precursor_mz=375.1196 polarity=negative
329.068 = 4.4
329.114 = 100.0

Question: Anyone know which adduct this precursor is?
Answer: [M+HCOO]-
Question: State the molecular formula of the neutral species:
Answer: C17H18N2O5
Question: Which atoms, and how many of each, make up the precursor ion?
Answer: C18H19N2O7-
Question: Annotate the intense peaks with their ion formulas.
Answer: 329.114 C17H17N2O5-
Question: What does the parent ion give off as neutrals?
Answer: CH2O2 (formic acid from the adduct) to 329.114
Question: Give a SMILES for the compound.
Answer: Cc1cc(C2(NC(=O)c3cccc(C(=O)O)c3)CCOCC2)on1
Question: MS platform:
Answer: Orbitrap ID-X
Question: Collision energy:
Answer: 15% (normalized)
